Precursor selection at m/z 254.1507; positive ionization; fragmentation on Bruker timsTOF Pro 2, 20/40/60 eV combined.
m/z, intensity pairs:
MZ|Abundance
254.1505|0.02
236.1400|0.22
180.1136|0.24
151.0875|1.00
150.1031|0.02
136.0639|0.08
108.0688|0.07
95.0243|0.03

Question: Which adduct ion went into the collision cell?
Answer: [M+H]+
Question: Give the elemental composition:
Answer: C12H19N3O3
Question: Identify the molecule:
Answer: 3-[(3-tert-butyl-1H-pyrazol-5-yl)formamido]-2-methylpropanoic acid
Question: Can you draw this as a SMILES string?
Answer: CC(CNC(=O)c1cc(C(C)(C)C)n[nH]1)C(=O)O
